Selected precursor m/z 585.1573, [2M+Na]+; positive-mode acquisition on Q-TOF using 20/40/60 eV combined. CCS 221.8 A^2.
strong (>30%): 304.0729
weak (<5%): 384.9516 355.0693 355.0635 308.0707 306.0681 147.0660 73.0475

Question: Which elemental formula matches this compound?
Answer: C12H15N3O3S
Question: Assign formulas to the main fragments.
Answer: 304.0729 C12H15N3NaO3S+
